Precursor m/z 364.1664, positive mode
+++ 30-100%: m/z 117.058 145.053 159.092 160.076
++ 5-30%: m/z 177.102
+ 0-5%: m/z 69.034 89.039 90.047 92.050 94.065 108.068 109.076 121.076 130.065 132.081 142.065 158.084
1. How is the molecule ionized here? [M+H]+
2. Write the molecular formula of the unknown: C21H21N3O3
3. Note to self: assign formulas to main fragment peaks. 160.076 C10H10NO+; 145.053 C9H7NO+; 117.058 C8H7N+
4. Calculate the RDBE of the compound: 13
5. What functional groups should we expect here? amide, lactam, methoxy, benzene ring, indole
6. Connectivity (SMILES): COc1ccc2[nH]cc(CC(=O)Nc3ccccc3N3CCCC3=O)c2c1
7. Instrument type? Bruker timsTOF Pro 2
8. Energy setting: 60 eV
9. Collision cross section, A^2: 180.5
